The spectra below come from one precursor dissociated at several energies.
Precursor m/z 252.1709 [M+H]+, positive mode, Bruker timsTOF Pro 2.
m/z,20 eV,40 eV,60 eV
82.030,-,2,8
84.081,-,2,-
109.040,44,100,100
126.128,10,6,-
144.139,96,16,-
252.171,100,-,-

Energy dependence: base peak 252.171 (C13H22N3O2+) at low CE -> 109.040 (C5H5N2O+) at high CE.
{"fragments": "144.139 C8H18NO+; 109.040 C5H5N2O+", "formula": "C13H21N3O2", "smiles": "Cc1[nH]ncc1C(=O)N1CCC(CO)(C(C)C)C1"}
